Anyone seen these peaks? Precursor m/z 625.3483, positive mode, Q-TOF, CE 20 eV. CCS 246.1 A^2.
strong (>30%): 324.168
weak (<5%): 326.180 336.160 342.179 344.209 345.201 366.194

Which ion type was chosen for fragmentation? [2M+Na]+
So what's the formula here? C17H23N3O2
